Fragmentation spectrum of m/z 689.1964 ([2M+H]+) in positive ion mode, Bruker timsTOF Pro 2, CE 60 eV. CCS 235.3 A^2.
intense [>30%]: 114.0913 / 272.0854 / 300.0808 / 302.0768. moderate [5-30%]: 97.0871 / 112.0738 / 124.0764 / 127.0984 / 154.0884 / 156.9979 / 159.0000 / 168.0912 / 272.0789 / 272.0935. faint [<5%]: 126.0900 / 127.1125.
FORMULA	C15H18ClFN2O4
GROUPS	amide, methoxy, benzene ring, pyrrolidine, aryl fluoride, aryl chloride
SMILES	COCC1(C(N)=O)CCCN1C(=O)COc1ccc(F)c(Cl)c1
